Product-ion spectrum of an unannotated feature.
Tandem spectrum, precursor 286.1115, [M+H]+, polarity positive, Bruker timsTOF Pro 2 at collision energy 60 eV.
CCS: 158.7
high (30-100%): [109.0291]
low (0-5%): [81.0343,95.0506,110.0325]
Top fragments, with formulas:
109.0291 C6H5O2+
The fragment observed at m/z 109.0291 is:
C6H5O2+
Precursor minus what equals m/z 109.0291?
C7H15NO2S
Anyone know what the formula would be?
C13H19NO4S
Degree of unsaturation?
5
Any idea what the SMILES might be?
Cc1ccc(C(=O)N2CCCC(S(C)(=O)=O)CC2)o1
